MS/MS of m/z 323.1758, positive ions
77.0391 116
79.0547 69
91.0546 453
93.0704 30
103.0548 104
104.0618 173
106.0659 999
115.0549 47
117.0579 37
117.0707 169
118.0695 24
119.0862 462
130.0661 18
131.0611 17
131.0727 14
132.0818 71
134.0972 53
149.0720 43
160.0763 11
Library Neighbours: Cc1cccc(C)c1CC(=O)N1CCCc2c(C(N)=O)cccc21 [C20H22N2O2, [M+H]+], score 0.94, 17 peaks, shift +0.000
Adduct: [M+H]+
Formula: C20H22N2O2
Groups: amide, benzene ring
Smiles: CCc1ccc(CC(=O)N2CCCc3c(C(N)=O)cccc32)cc1
Instrument: Bruker timsTOF Pro 2
Collision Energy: 60 eV
Ccs: 182.8
